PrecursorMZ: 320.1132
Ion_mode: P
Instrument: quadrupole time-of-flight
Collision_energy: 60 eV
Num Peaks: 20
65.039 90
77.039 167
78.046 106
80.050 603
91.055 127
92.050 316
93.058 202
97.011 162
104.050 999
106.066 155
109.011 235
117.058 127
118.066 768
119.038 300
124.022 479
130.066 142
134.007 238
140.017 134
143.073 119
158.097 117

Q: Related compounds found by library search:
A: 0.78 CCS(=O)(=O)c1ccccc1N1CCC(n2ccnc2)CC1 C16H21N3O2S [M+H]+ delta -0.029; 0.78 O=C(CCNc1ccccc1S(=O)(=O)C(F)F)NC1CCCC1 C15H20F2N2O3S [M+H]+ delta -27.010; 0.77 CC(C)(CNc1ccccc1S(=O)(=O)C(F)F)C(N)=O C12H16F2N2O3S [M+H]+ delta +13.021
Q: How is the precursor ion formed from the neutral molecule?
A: [M+H]+
Q: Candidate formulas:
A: C14H19F2NO3S (+1.7 ppm), C11H24Cl2FN3S (+2.3 ppm), C7H20ClFN7O2P (-9.2 ppm), C9H17F4N5OS (-9.6 ppm); 55 CHNOPSFCl formulas within 10 ppm
Q: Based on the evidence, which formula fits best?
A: C14H19F2NO3S
Q: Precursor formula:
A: C14H20F2NO3S+
Q: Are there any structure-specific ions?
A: 77.039 = phenyl
Q: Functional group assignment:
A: sulfone, alcohol, aniline nitrogen, benzene ring
Q: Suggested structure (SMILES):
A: O=S(=O)(c1ccccc1NCC(O)C1CCCC1)C(F)F
Q: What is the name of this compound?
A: 1-cyclopentyl-2-[(2-difluoromethanesulfonylphenyl)amino]ethan-1-ol
